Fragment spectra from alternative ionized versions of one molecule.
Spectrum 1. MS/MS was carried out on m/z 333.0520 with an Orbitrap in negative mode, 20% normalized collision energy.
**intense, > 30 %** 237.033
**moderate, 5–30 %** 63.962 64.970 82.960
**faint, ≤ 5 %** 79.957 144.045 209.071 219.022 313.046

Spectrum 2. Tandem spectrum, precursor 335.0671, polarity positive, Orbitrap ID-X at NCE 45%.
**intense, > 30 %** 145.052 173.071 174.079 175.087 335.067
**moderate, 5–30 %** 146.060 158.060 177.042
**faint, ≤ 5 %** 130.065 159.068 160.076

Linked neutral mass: 334.0593 from 333.0520 as [M-H]-; 334.0598 from 335.0671 as [M+H]+
Deduce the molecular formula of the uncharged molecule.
C13H13F3N2O3S
Q: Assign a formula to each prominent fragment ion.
from the [M+H]+ precursor, 175.087 C10H11N2O+; 174.079 C10H10N2O+; 173.071 C10H9N2O+; 158.060 C10H8NO+; 145.052 C9H7NO+
SMILES:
O=S(=O)(CCC(F)(F)F)NCc1cncc(-c2ccco2)c1
